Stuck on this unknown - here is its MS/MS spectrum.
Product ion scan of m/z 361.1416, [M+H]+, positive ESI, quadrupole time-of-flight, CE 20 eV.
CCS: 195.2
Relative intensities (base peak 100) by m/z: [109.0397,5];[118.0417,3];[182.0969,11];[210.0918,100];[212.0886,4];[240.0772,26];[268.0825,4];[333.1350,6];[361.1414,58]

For [M+H]+ the neutral molecule weighs 361.1416 - 1.0073 = 360.1343.
Candidate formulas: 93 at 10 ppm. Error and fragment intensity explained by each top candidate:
C16H17FN6O3 -0.8 ppm, 100%
C11H18ClFN10O +1.6 ppm, 100%
C17H21N4O3P -2.2 ppm, 100%
C19H16N6O2 +2.4 ppm, 97%
Fragment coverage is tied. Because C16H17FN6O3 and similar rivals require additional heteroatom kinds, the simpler C19H16N6O2 is chosen (+2.4 ppm; RDBE 15).
Main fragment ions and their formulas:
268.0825 C13H10N5O2+, loss of C6H7N
210.0918 C14H12NO+, loss of C5H5N5O
182.0969 C13H12N+, loss of C6H5N5O2
Likely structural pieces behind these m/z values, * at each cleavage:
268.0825 *C(=O)c1ccc(Cn2nnc3c(cnn3C)c2=O)cc1
210.0918 *Cc1ccc(C(=O)Nc2ccccc2)cc1
Solution: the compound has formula C19H16N6O2 and SMILES Cn1ncc2c(=O)n(Cc3ccc(C(=O)Nc4ccccc4)cc3)nnc21.
